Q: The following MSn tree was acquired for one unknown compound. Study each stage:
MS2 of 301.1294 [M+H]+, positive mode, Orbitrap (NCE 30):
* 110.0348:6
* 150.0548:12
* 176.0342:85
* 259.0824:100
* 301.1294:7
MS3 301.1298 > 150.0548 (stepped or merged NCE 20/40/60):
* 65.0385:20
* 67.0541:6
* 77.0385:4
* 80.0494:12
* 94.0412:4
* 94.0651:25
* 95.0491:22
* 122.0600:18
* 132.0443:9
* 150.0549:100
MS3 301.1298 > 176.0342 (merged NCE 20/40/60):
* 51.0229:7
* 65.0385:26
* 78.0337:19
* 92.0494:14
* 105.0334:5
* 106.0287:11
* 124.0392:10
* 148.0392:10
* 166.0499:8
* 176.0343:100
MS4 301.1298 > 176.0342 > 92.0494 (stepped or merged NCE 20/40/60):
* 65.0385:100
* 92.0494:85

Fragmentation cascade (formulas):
C15H17N4O3+ -(C7H9N3O)-> C8H8NO2+
C15H17N4O3+ -(C6H11N3)-> C9H6NO3+ -(C3O3)-> C6H6N+
1. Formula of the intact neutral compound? C15H16N4O3
2. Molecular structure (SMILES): CC(C)n1cc(NC(=O)c2ccc3c(c2)NC(=O)CO3)cn1
